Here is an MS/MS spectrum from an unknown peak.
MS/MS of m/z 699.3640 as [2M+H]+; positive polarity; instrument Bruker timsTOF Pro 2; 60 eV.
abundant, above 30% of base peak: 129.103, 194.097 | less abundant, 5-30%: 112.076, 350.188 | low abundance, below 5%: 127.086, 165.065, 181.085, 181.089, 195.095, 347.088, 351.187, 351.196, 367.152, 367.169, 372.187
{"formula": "C21H23N3O2", "smiles": "NC(=O)C1CCN(C(=O)CNc2ccc3c(c2)Cc2ccccc2-3)CC1"}
